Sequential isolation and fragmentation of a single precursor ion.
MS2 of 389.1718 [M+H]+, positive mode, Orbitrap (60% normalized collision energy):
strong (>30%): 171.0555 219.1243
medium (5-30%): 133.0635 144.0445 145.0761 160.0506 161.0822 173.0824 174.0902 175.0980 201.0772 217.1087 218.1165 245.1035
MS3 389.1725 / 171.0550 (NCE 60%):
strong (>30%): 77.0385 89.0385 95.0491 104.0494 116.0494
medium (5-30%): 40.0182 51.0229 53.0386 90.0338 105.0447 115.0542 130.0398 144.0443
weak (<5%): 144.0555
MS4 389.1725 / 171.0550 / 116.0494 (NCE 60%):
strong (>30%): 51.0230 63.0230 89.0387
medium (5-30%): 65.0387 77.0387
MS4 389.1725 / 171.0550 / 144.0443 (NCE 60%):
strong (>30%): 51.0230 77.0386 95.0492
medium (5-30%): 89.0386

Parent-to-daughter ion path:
C21H21N6O2+, minus C11H14N4O gives C10H7N2O+, minus C2HNO gives C8H6N+
C21H21N6O2+, minus C11H14N4O gives C10H7N2O+, minus CHN gives C9H6NO+
Which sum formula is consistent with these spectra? C21H20N6O2
Proposed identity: N-[2-(morpholin-4-yl)-1H-1,3-benzodiazol-5-yl]-3-phenyl-1H-pyrazole-4-carboxamide
What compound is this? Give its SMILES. n1c(N2CCOCC2)[nH]c2cc(NC(=O)c3cn[nH]c3-c3ccccc3)ccc12
